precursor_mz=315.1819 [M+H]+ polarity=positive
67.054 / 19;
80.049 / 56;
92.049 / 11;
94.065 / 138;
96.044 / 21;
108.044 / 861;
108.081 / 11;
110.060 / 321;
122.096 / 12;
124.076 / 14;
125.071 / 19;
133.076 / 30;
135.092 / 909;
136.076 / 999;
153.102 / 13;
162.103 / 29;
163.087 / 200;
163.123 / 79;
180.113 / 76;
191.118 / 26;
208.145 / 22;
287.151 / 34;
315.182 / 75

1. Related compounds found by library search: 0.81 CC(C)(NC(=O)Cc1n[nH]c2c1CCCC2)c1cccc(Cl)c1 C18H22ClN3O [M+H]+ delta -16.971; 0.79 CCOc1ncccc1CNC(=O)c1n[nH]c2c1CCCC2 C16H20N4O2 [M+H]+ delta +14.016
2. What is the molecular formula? C17H22N4O2
3. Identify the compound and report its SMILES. CCOc1ncccc1CNC(=O)C1CCc2nc(C)[nH]c2C1
4. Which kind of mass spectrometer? Orbitrap ID-X
5. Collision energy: NCE 45
